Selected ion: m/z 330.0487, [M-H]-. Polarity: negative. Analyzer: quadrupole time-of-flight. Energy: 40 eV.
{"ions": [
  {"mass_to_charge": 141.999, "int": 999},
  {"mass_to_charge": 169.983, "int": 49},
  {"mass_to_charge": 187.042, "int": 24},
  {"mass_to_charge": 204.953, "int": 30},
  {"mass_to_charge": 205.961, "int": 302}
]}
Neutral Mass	331.0558
Formula	C13H15ClFN3O2S
Smiles	CCc1nnc(CS(=O)(=O)Cc2ccc(F)cc2Cl)n1C
Name	3-{[(2-chloro-4-fluorophenyl)methanesulfonyl]methyl}-5-ethyl-4-methyl-4H-1,2,4-triazole
